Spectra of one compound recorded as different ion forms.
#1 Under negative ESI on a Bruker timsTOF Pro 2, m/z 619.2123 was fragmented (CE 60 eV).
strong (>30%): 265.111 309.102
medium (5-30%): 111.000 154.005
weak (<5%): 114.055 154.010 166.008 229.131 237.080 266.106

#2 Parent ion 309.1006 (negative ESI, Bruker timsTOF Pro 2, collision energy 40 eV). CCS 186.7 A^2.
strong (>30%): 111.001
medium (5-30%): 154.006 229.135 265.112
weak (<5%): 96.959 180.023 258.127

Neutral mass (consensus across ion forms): 310.1098 from 619.2123 as [2M-H]-; 310.1079 from 309.1006 as [M-H]-
formula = C15H19ClN2O3
fragments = from the [M-H]- precursor, 265.112 C14H18ClN2O-, 229.135 C14H17N2O-, 154.006 C7H5ClNO-, 111.001 C6H4Cl-
smiles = CC(C(=O)O)N1CCCN(C(=O)c2ccc(Cl)cc2)CC1
